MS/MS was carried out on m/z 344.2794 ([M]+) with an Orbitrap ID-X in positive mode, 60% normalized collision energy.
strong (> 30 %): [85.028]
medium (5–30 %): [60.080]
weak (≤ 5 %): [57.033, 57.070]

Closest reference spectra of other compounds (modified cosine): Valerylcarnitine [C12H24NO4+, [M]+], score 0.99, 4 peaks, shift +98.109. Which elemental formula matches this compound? C19H38NO4+. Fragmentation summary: 85.028 C4H5O2+, 60.080 C3H10N+, 57.033 C3H5O+. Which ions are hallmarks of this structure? 85.028 = acylcarnitine marker; 60.080 = protonated trimethylamine; 57.070 = butyl cation. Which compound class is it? Fatty acid esters. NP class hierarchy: Fatty acids > Fatty esters. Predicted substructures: carboxylic acid, ester, quaternary ammonium, long alkyl chain. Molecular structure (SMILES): CCCCCCCCCCCC(=O)OC(CC(=O)O)C[N+](C)(C)C. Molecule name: Lauroylcarnitine. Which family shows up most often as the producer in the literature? Hominidae.
